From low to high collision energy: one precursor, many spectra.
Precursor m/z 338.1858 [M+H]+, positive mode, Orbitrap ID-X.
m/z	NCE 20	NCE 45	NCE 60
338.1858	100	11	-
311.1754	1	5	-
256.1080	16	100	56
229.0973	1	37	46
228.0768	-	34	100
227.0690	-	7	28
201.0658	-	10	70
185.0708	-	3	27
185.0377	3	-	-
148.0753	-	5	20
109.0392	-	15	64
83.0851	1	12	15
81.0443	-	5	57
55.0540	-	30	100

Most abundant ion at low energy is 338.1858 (C20H24N3O2+); at high energy it is 228.0768 (C12H10N3O2+).
Fragments: 256.1080 C14H14N3O2+; 228.0768 C12H10N3O2+; 227.0690 C12H9N3O2+; 185.0708 C11H9N2O+; 83.0851 C6H11+; 55.0540 C4H7+
Formula: C20H23N3O2
Smiles: CCOc1ccc(-c2cc3c(=O)n(CC4CCCC4)ccn3n2)cc1
